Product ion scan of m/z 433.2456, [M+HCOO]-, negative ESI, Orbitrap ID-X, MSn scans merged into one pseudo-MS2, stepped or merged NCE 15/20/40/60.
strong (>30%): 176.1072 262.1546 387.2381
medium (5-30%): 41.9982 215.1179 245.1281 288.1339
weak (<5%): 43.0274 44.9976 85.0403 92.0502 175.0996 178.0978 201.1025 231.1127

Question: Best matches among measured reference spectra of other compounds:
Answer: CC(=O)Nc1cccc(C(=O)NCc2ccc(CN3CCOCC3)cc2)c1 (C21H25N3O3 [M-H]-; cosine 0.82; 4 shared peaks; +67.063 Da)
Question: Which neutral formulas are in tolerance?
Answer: C21H32N4O3 (-0.1 ppm), C13H34ClFN8O2 (-0.9 ppm), C11H33FN10O2S (-4.8 ppm); 20 CHNOPSFCl formulas within 5 ppm
Question: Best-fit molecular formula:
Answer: C21H32N4O3
Question: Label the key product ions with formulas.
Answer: 288.1339 C15H18N3O3-; 215.1179 C13H15N2O-; 92.0502 C6H6N-; 41.9982 CNO-
Question: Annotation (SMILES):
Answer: CC(C)(C)C(=O)Nc1ccc(C(=O)NCCNC(=O)NC2CCCCC2)cc1
